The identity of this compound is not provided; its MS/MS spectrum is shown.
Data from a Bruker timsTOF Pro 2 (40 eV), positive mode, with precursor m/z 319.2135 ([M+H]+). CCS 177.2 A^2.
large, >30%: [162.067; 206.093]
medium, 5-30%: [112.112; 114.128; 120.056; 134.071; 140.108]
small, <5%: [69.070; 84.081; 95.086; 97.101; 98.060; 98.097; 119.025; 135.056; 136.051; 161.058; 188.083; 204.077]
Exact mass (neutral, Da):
318.2056
Which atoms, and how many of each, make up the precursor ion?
C17H27N4O2+
Any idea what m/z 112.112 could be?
C7H14N+
Which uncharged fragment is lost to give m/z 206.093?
C7H15N
Best-fit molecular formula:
C17H26N4O2
Proposed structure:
O=C(Nc1cccnc1N1CCOCC1)N1CCCCCCC1
